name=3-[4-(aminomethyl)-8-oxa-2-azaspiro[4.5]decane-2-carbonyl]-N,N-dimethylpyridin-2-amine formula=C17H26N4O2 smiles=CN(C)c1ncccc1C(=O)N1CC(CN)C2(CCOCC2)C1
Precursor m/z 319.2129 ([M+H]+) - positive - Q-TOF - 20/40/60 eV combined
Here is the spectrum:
78.0347	12	C5H4N+
80.0501	5	C5H6N+
92.0503	4	C6H6N+
94.0657	6	C6H8N+
104.0501	2	C7H6N+
121.0766	14	C7H9N2+
122.0610	2	C7H8NO+
149.0714	100	C8H9N2O+
319.2134	49	C17H27N4O2+
